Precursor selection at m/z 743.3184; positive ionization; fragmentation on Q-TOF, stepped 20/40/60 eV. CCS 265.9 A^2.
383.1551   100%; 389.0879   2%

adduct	[2M+Na]+
formula	C20H22F2N2O2
